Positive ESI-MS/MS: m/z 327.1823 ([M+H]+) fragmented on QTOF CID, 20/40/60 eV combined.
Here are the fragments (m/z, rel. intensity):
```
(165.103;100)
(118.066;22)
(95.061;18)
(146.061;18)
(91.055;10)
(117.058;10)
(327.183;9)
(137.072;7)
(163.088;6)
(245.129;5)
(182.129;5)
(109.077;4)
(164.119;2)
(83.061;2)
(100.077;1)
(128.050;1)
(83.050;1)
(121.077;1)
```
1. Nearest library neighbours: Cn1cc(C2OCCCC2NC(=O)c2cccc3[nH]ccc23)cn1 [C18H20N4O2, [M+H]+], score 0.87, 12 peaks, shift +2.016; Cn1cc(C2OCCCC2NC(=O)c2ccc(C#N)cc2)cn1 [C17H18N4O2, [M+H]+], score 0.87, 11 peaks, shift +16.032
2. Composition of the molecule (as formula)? C18H22N4O2
3. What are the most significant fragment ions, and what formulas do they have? 165.103 C9H13N2O+, 163.088 C9H11N2O+, 146.061 C9H8NO+, 137.072 C7H9N2O+, 118.066 C8H8N+, 117.058 C8H7N+, 95.061 C5H7N2+, 91.055 C7H7+
4. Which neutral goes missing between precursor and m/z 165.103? C9H10N2O
5. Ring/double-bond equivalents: 10
6. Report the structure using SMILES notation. Cn1cc(C2OCCCC2NC(=O)C2CC2c2cccnc2)cn1
